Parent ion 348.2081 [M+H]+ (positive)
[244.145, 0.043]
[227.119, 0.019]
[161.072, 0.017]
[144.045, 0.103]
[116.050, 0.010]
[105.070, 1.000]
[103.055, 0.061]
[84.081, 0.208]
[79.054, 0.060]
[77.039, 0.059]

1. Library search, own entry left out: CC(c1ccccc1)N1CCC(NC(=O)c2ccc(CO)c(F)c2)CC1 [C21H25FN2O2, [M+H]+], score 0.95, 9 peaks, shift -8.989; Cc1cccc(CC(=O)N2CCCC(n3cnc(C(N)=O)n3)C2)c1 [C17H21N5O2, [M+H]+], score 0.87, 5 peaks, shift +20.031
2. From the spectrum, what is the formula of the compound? C22H25N3O
3. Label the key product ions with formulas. 144.045 C9H6NO+, 105.070 C8H9+, 103.055 C8H7+, 84.081 C5H10N+, 79.054 C6H7+
4. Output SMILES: CC(c1ccccc1)N1CCC(NC(=O)c2cccc(CC#N)c2)CC1
5. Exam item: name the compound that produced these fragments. 3-(cyanomethyl)-N-[1-(1-phenylethyl)piperidin-4-yl]benzamide
6. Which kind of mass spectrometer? Bruker timsTOF Pro 2
7. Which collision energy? 40 eV
8. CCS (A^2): 190.1
